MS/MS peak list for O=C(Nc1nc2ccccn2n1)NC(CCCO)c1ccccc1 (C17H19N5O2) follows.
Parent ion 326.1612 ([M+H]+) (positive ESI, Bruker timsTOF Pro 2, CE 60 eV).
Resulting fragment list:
MAJOR, >30%: [91.0548 [C7H7+] 135.0669 [C6H7N4+] 161.0465 [C7H5N4O+]]
MODERATE, 5-30%: [93.0451 115.0544 [C9H7+] 116.0624 [C9H8+] 129.0704 [C10H9+] 131.0865 [C10H11+]]
MINOR, <5%: [78.0347 94.0527 103.0549 [C8H7+] 108.0560 118.0405 [C6H4N3+] 119.0240 119.0482 [C8H7O+] 127.0544 [C10H7+] 128.0618 [C10H8+] 133.0517 [C6H5N4+]]
